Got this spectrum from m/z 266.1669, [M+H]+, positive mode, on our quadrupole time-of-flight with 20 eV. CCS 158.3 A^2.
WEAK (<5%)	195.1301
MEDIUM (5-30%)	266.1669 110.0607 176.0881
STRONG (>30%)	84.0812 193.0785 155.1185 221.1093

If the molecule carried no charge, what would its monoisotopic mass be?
265.1590
What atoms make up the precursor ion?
C14H21FN3O+
Peak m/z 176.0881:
C11H11FN+
What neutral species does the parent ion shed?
C2H7N (dimethylamine or ethylamine) to 221.1093
Which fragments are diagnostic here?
84.0812 = tetrahydropyridinium (piperidine type)
Q: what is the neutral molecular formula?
C14H20FN3O
Compute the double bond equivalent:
6
Detected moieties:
aniline nitrogen, urea, benzene ring, piperidine, aryl fluoride
Tentative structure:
CCNC(=O)N1CCC(Nc2ccccc2F)CC1
